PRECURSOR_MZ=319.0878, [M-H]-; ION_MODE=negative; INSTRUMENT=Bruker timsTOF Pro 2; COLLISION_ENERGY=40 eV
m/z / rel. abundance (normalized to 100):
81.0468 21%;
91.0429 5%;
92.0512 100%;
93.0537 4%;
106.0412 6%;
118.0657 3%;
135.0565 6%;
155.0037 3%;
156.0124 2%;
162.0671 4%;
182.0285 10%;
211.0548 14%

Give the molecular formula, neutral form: C14H16N4O3S. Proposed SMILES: Cc1cc(C(=O)N2CC(S(=O)(=O)Nc3ccccc3)C2)[nH]n1.
